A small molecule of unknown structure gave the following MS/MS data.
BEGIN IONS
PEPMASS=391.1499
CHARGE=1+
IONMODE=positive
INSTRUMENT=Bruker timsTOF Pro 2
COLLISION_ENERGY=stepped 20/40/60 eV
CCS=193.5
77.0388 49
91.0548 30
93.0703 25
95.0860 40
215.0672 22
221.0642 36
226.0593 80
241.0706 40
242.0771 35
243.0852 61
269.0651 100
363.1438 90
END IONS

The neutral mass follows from [M+H]+ as 391.1499 - 1.0073 = 390.1426 Da.
formula_candidates=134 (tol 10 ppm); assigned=C18H17F3N6O; error=+2.6 ppm; rdbe=12
Taking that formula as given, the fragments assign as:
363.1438 C18H18F3N4O+, loss of nitrogen (N2)
269.0651 C11H8F3N4O+, loss of C7H10N2
243.0852 C10H10F3N4+, loss of C8H8N2O
241.0706 C10H8F3N4+, loss of C8H10N2O
226.0593 C10H7F3N3+, loss of C8H11N3O
95.0860 C7H11+, loss of C11H7F3N6O
93.0703 C7H9+, loss of C11H9F3N6O
91.0548 C7H7+, loss of C11H11F3N6O
77.0388 C6H5+, loss of C12H13F3N6O; phenyl
The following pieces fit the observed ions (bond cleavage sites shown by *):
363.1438 *C(*)(CCC#C)CCC(=O)Nc1cc(-c2n[nH]c(C)n2)cc(C(F)(F)F)c1
269.0651 *C(=O)Nc1cc(-c2n[nH]c(C)n2)cc(C(F)(F)F)c1
243.0852 *Nc1cc(-c2n[nH]c(C)n2)cc(C(F)(F)F)c1
241.0706 *Nc1cc(-c2n[nH]c(C)n2)cc(C(F)(F)F)c1
ID: C#CCCC1(CCC(=O)Nc2cc(-c3n[nH]c(C)n3)cc(C(F)(F)F)c2)N=N1  FORMULA: C18H17F3N6O
